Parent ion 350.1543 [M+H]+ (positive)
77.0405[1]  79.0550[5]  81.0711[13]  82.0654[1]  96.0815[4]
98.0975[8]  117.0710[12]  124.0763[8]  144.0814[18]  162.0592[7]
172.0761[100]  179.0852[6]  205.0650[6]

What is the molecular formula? C17H23N3O3S. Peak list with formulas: 172.0761 C11H10NO+, 144.0814 C10H10N+, 81.0711 C6H9+. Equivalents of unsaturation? 8. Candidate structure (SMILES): C1CCC(CS(N)(=O)=O)CN1C(=O)c1cc2c(C)cc(C)cc2[nH]1. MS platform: Bruker timsTOF Pro 2. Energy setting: 40 eV. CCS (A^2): 186.1.
